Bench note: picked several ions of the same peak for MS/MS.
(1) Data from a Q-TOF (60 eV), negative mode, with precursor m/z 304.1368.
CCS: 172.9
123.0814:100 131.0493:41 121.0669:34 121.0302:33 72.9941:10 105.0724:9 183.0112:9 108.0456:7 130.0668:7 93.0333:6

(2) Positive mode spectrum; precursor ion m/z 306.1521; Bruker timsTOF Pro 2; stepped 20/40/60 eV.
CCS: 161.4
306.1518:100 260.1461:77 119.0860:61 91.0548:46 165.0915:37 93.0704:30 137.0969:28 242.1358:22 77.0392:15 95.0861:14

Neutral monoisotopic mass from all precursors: 305.1441 from 304.1368 as [M-H]-; 305.1448 from 306.1521 as [M+H]+.
Write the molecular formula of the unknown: C14H21F2NO4. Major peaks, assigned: from the [M+H]+ precursor, 260.1461 C13H20F2NO2+, 165.0915 C10H13O2+, 119.0860 C9H11+, 93.0704 C7H9+, 91.0548 C7H7+. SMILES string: CCC(F)(F)C(=O)N1CCC(C2CCC(C(=O)O)O2)CC1.
